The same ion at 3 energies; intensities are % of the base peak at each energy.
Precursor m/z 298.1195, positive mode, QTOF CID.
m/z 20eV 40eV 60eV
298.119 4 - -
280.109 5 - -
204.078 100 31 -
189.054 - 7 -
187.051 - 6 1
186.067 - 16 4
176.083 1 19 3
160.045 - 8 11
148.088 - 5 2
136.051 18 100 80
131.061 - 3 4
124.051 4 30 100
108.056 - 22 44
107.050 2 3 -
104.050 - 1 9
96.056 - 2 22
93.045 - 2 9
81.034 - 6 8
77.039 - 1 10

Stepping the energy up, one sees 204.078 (C10H10N3O2+) lose its lead to 124.051 (C5H6N3O+).
1. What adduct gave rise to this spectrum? [M+H]+
2. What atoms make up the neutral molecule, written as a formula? C16H15N3O3
3. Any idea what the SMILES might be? Cn1ccc(NC(=O)c2occc2COc2ccccc2)n1
